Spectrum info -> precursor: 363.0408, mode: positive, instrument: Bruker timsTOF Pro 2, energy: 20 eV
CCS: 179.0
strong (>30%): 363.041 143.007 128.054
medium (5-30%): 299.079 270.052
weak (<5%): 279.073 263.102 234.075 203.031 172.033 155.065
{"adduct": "[M+H]+", "candidate_formulas": "C16H12Cl2N4O2 (-0.6 ppm), C14H16ClFN2O2S2 (+2.6 ppm), C10H6F4N8OS (+3.8 ppm), C22H9ClF2O (+7.0 ppm), C7H12F5N2O7P (+9.1 ppm); 165 CHNOPSFCl formulas within 10 ppm", "formula": "C14H16ClFN2O2S2", "fragments": "143.007 C7H5ClF+", "smiles": "CCc1cnc(CCNS(=O)(=O)Cc2cc(Cl)ccc2F)s1", "name": "1-(5-chloro-2-fluorophenyl)-N-[2-(5-ethyl-1,3-thiazol-2-yl)ethyl]methanesulfonamide"}
